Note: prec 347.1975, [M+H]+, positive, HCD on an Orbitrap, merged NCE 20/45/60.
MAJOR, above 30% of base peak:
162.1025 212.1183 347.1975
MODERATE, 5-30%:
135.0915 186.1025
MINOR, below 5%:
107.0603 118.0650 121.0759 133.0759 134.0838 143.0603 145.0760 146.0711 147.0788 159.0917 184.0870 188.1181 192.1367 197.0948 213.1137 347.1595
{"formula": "C20H22N6", "smiles": "Cc1nc2ccccc2nc1N1CCN(c2ncnc3c2CCC3)CC1"}
